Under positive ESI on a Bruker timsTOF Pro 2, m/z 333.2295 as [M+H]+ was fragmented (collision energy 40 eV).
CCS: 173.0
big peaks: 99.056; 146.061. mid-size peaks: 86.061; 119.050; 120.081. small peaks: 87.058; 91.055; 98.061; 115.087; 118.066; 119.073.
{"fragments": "146.061 C9H8NO+; 120.081 C8H10N+; 119.050 C8H7O+; 99.056 C4H7N2O+; 86.061 C4H8NO+", "formula": "C18H28N4O2", "rdbe": "7", "groups": "lactam; tertiary amine; urea; benzene ring", "smiles": "CCN(CC)Cc1ccc(CNC(=O)N2CCNC(=O)CC2)cc1", "name": "N-({4-[(diethylamino)methyl]phenyl}methyl)-5-oxo-1,4-diazepane-1-carboxamide"}
